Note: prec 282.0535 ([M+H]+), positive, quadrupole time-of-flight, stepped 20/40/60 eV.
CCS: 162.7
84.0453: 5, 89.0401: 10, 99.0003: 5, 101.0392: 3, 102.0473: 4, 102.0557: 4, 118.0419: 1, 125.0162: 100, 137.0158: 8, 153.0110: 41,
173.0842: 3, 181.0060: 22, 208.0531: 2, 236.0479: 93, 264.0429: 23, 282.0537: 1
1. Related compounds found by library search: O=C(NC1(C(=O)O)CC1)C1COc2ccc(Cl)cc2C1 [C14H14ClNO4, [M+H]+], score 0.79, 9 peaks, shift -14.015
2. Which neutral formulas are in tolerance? C13H12ClNO4 (+2.6 ppm), C7H14ClF2NO6 (-5.5 ppm), C8H12ClF4NO3 (+7.3 ppm); 45 CHNOPSFCl formulas within 10 ppm
3. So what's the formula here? C13H12ClNO4
4. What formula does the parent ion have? C13H13ClNO4+
5. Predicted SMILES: C1(NC(=O)C2Cc3cc(Cl)ccc3O2)(C(=O)O)CC1
6. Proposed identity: 1-(5-chloro-2,3-dihydro-1-benzofuran-2-amido)cyclopropane-1-carboxylic acid
